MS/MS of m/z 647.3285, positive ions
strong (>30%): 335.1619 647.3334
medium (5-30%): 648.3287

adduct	[2M+Na]+
formula	C16H20N6O
precursor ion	C32H40N12NaO2+
instrument	Bruker timsTOF Pro 2
collision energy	20 eV
ccs	262.7
